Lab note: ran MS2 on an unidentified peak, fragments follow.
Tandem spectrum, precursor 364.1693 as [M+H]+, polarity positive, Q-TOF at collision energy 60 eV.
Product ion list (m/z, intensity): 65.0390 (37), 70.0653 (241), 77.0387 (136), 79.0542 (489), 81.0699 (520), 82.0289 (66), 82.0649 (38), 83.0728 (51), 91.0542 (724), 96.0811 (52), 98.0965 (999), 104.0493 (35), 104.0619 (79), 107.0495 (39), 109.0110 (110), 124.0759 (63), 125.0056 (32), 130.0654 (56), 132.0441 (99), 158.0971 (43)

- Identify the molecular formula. C18H25N3O3S
- What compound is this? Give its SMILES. O=C(NCc1ccccc1S(=O)(=O)N1CCCC1)N1CCCC2CC21
